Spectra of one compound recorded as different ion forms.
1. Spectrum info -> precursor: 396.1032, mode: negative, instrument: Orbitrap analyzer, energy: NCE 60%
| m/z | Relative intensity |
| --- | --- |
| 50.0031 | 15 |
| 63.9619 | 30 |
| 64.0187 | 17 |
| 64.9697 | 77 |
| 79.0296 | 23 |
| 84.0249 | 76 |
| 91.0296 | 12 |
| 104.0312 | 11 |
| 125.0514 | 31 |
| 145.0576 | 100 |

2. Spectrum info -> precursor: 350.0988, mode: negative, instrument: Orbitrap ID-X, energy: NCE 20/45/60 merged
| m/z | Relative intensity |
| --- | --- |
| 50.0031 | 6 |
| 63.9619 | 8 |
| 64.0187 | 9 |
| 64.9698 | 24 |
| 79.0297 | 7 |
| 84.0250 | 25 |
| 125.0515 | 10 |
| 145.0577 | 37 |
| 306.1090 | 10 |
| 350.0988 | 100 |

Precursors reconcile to 351.1050 from 396.1032 as [M+HCOO]-, 351.1061 from 350.0988 as [M-H]-.
Suggest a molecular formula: C13H19F2N3O4S
Fragment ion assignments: from the [M+HCOO]- precursor, 145.0576 C6H7F2N2-; 125.0514 C6H6FN2-; 64.9697 HO2S-; 64.0187 C4H2N-; 63.9619 O2S-
SMILES: c1(C)nn(C)c(S(=O)(=O)N2CCCC(CC(=O)O)C2)c1C(F)F
